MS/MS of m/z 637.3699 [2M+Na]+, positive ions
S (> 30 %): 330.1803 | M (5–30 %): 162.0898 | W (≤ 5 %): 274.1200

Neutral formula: C16H25N3O3
Proposed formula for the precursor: C32H50N6NaO6+
Major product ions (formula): 162.0898 C8H13NNaO+
Suggested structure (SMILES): N1(C(=O)c2cnn(C(C)(C)C)c2)CCCCC1CCC(=O)O
Known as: 3-[1-(1-tert-butyl-1H-pyrazole-4-carbonyl)piperidin-2-yl]propanoic acid
MS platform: Bruker timsTOF Pro 2
Which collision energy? 60 eV
Collision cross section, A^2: 254.3
